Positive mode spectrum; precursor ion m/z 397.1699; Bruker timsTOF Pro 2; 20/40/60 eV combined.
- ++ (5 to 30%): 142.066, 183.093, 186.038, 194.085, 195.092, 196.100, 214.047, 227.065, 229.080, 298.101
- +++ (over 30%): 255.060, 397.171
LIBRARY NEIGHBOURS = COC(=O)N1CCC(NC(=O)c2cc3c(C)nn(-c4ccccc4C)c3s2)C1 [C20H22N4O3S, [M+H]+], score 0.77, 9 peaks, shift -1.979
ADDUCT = [M+H]+
FORMULA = C21H24N4O2S
SMILES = Cc1ccccc1-n1nc(C)c2cc(C(=O)NC3CCN(C(C)C)C3=O)sc21
